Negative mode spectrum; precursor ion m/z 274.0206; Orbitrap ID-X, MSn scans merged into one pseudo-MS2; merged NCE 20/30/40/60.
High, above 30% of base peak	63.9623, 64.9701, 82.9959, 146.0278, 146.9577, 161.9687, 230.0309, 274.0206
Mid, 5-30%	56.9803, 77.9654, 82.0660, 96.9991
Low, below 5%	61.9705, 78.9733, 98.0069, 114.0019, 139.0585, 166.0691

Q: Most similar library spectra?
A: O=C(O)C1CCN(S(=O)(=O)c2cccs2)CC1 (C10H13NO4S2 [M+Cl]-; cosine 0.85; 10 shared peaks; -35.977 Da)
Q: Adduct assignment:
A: [M-H]-
Q: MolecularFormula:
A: C10H13NO4S2
Q: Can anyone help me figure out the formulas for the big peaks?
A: 161.9687 C4H4NO2S2-; 146.0278 C5H8NO2S-; 82.9959 C4H3S-; 64.9701 HO2S-; 63.9623 O2S-
Q: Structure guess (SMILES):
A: O=C(O)C1CCN(S(=O)(=O)c2ccsc2)CC1
